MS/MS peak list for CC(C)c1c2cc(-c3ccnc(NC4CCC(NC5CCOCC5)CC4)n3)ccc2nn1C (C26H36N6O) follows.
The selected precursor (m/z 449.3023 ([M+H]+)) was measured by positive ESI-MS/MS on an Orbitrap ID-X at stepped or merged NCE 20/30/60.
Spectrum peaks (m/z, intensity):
Large at m/z 348.2184,268.1559,226.1089,81.0697,449.3026.
Medium at m/z 182.1541,79.0541,110.0963.
Small at m/z 253.1323,67.0541,306.1716,252.1246.
